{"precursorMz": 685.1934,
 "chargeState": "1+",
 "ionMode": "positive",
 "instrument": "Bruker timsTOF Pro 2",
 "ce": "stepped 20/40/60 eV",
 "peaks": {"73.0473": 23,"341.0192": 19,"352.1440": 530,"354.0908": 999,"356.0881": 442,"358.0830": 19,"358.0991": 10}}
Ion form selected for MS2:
[2M+Na]+
Which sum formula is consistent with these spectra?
C15H22ClNO3S
